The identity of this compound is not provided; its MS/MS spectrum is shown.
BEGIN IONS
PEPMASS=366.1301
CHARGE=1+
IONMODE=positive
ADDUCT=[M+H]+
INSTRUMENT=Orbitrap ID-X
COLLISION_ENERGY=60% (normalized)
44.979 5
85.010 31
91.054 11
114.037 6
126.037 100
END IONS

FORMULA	C17H23N3O2S2
SMILES	N1(S(=O)(=O)Cc2ccccc2)CC(N(C)Cc2sc(C)nc2C)C1
